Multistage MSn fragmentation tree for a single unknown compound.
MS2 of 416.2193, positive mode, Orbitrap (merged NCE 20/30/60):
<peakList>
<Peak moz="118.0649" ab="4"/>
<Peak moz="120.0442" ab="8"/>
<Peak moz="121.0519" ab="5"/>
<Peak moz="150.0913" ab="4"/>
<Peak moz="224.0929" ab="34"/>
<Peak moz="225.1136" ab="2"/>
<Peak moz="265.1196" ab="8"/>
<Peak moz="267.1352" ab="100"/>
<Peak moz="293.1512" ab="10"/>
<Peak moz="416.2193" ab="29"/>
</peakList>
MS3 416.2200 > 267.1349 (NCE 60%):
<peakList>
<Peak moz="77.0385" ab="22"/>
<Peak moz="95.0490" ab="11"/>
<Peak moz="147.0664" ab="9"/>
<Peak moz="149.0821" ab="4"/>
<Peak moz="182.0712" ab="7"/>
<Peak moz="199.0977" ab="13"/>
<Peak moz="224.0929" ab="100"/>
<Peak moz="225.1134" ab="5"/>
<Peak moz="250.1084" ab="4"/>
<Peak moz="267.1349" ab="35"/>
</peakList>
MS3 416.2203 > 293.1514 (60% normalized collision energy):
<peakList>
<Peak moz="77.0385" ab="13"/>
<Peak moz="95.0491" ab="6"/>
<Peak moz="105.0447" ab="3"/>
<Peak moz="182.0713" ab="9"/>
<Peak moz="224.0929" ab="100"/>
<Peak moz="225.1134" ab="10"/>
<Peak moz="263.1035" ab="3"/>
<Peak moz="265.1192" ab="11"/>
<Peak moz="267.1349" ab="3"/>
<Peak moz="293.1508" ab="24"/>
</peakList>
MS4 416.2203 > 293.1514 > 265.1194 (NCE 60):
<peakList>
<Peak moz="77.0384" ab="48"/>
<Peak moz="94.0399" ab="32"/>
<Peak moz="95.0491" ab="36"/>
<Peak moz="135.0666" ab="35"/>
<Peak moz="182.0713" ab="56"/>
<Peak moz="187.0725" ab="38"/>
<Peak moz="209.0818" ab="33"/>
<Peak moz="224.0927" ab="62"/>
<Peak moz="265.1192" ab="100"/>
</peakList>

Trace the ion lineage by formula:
C23H26N7O+ -(C9H11NO)-> C14H15N6+
C23H26N7O+ -(C7H9NO)-> C16H17N6+ -(C2H4)-> C14H13N6+
adduct	[M+H]+
formula	C23H25N7O
smiles	c1ccccc1Nc1nc(N2CCN(c3ccccc3OC)CC2)nc2c1cnn2C
